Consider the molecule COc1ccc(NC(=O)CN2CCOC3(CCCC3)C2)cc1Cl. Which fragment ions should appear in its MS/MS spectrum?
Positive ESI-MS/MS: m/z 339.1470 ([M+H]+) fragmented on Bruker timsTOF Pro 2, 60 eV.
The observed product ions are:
<m_z>72.045 74.061 77.039 79.055 81.071 94.066 110.097 124.113 148.040 154.123 155.014 170.037</m_z>
<I>201 256 381 999 953 226 899 166 271 772 440 610</I>
<label>"C3H6NO+" "C3H8NO+" "C6H5+" "C6H7+" "C6H9+" "C6H8N+" "C7H12N+" "C8H14N+" "C8H6NO2+" "C9H16NO+" "" "C8H9ClNO+"</label>
Collision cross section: 187.3
